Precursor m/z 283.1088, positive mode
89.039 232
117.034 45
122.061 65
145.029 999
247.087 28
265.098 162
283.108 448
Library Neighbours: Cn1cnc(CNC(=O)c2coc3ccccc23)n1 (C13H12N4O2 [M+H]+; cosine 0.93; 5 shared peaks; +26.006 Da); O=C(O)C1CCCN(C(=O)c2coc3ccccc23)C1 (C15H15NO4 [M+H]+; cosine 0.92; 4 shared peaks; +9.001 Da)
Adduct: [M+H]+
Formula: C16H14N2O3
Neutral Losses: H2O (water) to 265.098
Name: N-{[6-(hydroxymethyl)pyridin-2-yl]methyl}-1-benzofuran-3-carboxamide
Smiles: c1ccc2c(C(=O)NCc3cccc(CO)n3)coc2c1
Instrument: Bruker timsTOF Pro 2
Collision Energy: stepped 20/40/60 eV
